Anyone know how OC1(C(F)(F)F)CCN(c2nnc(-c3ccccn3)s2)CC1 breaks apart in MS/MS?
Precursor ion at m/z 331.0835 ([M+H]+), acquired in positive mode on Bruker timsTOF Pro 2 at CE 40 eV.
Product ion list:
mid (5-30%): 105.046, 136.022, 162.013, 212.036, 227.047, 313.073 [C13H12F3N4S+] | high (above 30% of base peak): 191.040, 331.085 [C13H14F3N4OS+]
